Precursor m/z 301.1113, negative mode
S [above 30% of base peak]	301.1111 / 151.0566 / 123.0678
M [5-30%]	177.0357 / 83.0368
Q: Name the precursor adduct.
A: [M-H]-
Q: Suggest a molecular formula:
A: C15H15FN4O2
Q: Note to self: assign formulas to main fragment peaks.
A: 177.0357 C10H6FO2-, 151.0566 C9H8FO-, 123.0678 C5H7N4-
Q: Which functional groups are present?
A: amide, benzene ring, aryl fluoride
Q: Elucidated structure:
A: c1ccc2c(c1F)OCCC2C(=O)Nc1nncn1C1CC1
Q: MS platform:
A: Bruker timsTOF Pro 2
Q: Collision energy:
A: 20 eV
Q: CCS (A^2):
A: 167.7
